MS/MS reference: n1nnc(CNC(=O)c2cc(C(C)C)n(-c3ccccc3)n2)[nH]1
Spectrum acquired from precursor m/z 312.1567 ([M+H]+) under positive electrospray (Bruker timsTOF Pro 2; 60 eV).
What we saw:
medium, 5 to 30%: m/z 198.079,197.072 [C12H9N2O+],196.088 [C12H10N3+],143.074,142.053 [C9H6N2+],130.066,118.066,104.050,103.042,89.039
strong, over 30%: m/z 213.103 [C13H13N2O+],169.077 [C11H9N2+],155.061 [C10H7N2+],143.061 [C9H7N2+],116.050,77.039 [C6H5+]
CCS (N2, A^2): 180.8
